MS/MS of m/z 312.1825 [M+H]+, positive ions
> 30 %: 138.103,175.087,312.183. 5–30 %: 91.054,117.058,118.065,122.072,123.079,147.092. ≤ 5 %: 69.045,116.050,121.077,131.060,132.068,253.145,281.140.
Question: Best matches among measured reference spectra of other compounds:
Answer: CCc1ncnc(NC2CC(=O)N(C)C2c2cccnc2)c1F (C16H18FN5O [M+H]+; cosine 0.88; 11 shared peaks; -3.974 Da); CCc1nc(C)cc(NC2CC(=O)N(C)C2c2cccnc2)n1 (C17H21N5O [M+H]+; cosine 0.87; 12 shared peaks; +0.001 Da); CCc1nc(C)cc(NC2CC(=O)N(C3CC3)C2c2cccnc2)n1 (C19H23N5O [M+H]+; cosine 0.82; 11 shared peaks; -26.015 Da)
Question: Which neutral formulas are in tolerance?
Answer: C9H23ClFN9 (+1.0 ppm), C17H21N5O (+2.0 ppm), C15H26N3O2P (-3.3 ppm); 21 CHNOPSFCl formulas within 10 ppm
Question: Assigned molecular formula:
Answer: C17H21N5O
Question: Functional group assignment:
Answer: lactam; pyridine; pyrimidine
Question: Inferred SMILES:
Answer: CC(C)c1nccc(NC2CC(=O)N(C)C2c2cccnc2)n1
Question: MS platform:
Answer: Bruker timsTOF Pro 2
Question: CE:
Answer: stepped 20/40/60 eV
Question: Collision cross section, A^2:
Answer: 180.8
